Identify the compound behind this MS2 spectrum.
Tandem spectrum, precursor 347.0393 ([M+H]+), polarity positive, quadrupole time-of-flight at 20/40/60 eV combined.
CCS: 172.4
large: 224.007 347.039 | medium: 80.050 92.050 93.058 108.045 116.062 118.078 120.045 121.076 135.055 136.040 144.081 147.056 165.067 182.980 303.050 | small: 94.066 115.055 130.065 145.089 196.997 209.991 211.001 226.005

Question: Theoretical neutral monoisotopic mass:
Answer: 346.0317
Question: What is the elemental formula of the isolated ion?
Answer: C16H16BrN2O2+
Question: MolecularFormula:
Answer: C16H15BrN2O2
Question: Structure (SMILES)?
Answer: O=C(O)c1cccnc1CN1CCc2cc(Br)ccc2C1
